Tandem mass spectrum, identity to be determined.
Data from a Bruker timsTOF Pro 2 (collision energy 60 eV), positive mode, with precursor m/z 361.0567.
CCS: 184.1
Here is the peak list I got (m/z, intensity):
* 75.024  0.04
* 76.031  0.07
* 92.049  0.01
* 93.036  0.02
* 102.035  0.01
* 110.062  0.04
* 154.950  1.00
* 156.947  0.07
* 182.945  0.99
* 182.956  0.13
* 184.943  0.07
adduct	[M+H]+
formula	C17H17BrN2O2
rdbe	10
groups	amide; benzene ring; aryl bromide
smiles	CC(C)C(=O)Nc1cccc(NC(=O)c2ccccc2Br)c1
